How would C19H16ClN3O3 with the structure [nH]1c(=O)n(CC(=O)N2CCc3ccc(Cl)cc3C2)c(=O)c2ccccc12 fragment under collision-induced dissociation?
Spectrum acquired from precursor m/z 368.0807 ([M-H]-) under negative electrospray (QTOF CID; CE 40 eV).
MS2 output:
strong (>30%): 157.0409 [C9H5N2O-]
medium (5-30%): 201.0305 [C10H5N2O3-] 161.0358 [C8H5N2O2-]
weak (<5%): 368.0804 [C19H15ClN3O3-]
